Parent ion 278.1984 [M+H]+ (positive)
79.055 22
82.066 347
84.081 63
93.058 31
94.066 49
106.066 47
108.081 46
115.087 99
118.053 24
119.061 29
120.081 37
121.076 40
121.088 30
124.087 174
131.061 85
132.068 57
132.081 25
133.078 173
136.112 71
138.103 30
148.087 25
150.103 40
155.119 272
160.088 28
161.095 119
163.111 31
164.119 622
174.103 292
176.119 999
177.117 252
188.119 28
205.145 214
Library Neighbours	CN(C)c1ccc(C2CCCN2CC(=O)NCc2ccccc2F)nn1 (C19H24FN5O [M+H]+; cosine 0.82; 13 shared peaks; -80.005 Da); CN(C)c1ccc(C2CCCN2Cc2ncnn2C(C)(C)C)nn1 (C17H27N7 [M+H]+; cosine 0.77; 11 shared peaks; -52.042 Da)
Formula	C14H23N5O
Name	2-{2-[6-(dimethylamino)pyridazin-3-yl]pyrrolidin-1-yl}-N-ethylacetamide
Smiles	O=C(CN1CCCC1c1ccc(N(C)C)nn1)NCC
Instrument	Bruker timsTOF Pro 2
Collision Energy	40 eV
Ccs	167.3
